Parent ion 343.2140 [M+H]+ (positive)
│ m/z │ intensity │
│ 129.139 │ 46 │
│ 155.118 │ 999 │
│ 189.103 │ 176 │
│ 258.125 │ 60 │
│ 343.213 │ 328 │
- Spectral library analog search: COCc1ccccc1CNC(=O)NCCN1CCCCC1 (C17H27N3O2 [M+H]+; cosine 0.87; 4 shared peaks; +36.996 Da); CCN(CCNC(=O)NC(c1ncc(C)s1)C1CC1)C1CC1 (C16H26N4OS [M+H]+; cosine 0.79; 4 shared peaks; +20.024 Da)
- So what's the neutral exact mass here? 342.2056
- Molecular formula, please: C19H26N4O2
- Losses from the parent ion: C5H11N (piperidine) to 258.125
- SMILES: O=C(NCCc1coc(-c2ccccc2)n1)NCCN1CCCCC1
- Name: 3-[2-(2-phenyl-1,3-oxazol-4-yl)ethyl]-1-[2-(piperidin-1-yl)ethyl]urea
- MS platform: Bruker timsTOF Pro 2
- CE: 20 eV
- Collision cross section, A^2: 182.0
